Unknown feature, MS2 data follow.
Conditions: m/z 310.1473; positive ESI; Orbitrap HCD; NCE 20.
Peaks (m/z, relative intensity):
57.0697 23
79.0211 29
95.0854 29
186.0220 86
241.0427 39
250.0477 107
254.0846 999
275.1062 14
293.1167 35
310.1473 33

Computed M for [M+H]+: 310.1473 - 1.0073 = 309.1400
Formula: C16H23NO3S, +0.5 ppm, RDBE 6 (one of 13 candidates at 5 ppm).
With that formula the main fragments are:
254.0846 C12H16NO3S+, loss of butene (C4H8)
186.0220 C7H8NO3S+, loss of C9H16
The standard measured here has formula C16H23NO3S and structure c1cc(C(=O)NC(C)(C)C)ccc1S(=O)(=O)C1CCCC1.
